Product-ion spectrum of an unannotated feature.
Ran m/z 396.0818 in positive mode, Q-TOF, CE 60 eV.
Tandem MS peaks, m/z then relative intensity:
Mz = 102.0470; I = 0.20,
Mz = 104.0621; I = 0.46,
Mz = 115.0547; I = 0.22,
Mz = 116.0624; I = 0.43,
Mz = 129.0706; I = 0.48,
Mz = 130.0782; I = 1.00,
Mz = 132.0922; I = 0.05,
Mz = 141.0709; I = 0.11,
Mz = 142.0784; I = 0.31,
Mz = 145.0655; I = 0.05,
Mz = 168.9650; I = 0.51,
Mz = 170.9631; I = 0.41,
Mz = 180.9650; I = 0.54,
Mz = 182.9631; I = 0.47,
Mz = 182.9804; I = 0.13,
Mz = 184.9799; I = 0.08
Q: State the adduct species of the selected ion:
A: [M+H]+
Q: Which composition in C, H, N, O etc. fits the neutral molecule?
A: C18H22BrNO4
Q: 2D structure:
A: N1(C(=O)C2(c3ccc(Br)cc3)CCOCC2)CCC(C(=O)O)CC1
Q: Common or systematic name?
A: 1-[4-(4-bromophenyl)oxane-4-carbonyl]piperidine-4-carboxylic acid
